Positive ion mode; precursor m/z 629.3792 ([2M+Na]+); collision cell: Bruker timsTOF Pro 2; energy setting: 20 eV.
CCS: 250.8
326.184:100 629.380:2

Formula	C17H25N3O2
Fragments	326.184 C17H25N3NaO2+
Rdbe	7
